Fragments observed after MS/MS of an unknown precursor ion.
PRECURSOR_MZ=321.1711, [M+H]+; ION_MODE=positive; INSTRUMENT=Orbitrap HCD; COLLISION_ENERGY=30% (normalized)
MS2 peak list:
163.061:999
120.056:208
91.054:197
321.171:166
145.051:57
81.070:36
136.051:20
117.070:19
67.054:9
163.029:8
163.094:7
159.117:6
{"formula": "C19H20N4O", "smiles": "O=C(NCC1(Cc2ccccc2)CCC1)c1nccn2ccnc12"}
